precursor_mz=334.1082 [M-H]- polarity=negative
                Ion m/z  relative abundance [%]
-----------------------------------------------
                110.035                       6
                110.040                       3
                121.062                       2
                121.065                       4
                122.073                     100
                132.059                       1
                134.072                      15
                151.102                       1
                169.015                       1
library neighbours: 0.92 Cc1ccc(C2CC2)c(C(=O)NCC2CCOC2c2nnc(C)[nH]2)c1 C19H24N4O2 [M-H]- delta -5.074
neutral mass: 335.1149
formula: C15H18ClN5O2
precursor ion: C15H17ClN5O2-
smiles: Cc1nnc(C2OCCC2CNC(=O)c2cncc(Cl)c2C)[nH]1
instrument: Bruker timsTOF Pro 2
collision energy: 60 eV
ccs: 177.5
